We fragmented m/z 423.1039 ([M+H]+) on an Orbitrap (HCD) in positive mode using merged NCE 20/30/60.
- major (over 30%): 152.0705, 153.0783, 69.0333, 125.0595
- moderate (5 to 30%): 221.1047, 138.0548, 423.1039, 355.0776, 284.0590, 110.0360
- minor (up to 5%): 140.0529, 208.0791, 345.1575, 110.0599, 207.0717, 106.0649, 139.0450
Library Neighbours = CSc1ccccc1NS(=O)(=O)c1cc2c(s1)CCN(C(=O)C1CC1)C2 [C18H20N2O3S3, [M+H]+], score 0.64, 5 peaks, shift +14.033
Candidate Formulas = C14H20ClF5N4OS (-0.1 ppm), C19H22N2O5S2 (-0.9 ppm), C16H21Cl2F5N2O (+3.6 ppm), C20H18N6OS2 (-4.1 ppm), C15H23Cl2F3N2O4 (-4.9 ppm); 131 CHNOPSFCl formulas within 5 ppm
Formula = C19H22N2O5S2
Fragments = 355.0776 C15H19N2O4S2+; 208.0791 C11H14NOS+; 153.0783 C8H11NO2+; 152.0705 C8H10NO2+; 140.0529 C7H10NS+; 138.0548 C7H8NO2+; 125.0595 C7H9O2+; 69.0333 C4H5O+
Smiles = COc1ccc(NS(=O)(=O)c2cc3c(s2)CCN(C(=O)C2CC2)C3)cc1OC
Name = 5-CYCLOPROPANECARBONYL-N-(3,4-DIMETHOXYPHENYL)-4H,5H,6H,7H-THIENO[3,2-C]PYRIDINE-2-SULFONAMIDE
